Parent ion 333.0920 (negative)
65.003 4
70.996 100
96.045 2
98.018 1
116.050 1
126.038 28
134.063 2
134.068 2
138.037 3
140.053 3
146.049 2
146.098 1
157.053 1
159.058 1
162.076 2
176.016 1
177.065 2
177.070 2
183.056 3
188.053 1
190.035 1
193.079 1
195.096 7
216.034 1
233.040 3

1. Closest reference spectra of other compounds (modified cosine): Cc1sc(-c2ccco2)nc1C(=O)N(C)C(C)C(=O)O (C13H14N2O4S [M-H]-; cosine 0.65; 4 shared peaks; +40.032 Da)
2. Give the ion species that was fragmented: [M-H]-
3. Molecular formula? C16H18N2O4S
4. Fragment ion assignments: 195.096 C10H15N2S-, 140.053 C7H10NS-, 138.037 C7H8NS-, 126.038 C6H8NS-, 65.003 C4HO-
5. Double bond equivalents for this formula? 9
6. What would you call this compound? 5-[(2-ethyl-4,5,6,7-tetrahydro-1,3-benzothiazol-7-yl)(methyl)carbamoyl]furan-3-carboxylic acid
7. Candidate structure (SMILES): CCc1nc2c(s1)C(N(C)C(=O)c1cc(C(=O)O)co1)CCC2
8. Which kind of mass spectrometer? Bruker timsTOF Pro 2
9. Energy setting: 60 eV
10. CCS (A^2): 193.6
